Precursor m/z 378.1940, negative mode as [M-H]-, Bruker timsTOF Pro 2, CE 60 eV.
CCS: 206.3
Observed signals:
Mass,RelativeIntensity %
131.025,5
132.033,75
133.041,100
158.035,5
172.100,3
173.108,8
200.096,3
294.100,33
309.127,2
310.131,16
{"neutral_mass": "379.2008", "precursor_ion": "C21H24N5O2-", "formula": "C21H25N5O2", "smiles": "CN(C)c1cc(CNC(=O)c2ccc3c(c2)[nH]c(=O)n3C2CCCC2)ccn1"}
